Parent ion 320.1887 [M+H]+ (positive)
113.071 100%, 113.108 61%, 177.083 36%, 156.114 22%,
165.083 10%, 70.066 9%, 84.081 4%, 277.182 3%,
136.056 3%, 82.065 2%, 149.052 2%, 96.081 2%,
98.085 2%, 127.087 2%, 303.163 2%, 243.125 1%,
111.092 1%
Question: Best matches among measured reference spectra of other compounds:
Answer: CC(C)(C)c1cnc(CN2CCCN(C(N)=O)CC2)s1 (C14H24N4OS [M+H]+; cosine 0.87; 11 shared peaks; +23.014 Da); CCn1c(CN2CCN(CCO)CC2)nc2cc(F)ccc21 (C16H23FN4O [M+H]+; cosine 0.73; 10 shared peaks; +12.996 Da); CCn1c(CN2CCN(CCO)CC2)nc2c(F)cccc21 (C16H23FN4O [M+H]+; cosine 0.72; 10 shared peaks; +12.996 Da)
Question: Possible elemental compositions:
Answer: C8H24ClF2N9 (+0.9 ppm), C13H23F2N5O2 (-1.7 ppm), C16H22FN5O (+1.8 ppm), C16H25N5S (-5.1 ppm), C11H22F5N5 (+5.9 ppm); 17 CHNOPSFCl formulas within 10 ppm
Question: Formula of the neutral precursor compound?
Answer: C16H22FN5O
Question: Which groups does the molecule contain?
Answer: tertiary amine, urea, benzene ring, imidazole, aryl fluoride
Question: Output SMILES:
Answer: CCn1c(CN2CCCN(C(N)=O)CC2)nc2cc(F)ccc21
Question: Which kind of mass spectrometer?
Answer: Bruker timsTOF Pro 2
Question: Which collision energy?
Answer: 40 eV
Question: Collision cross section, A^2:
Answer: 171.3
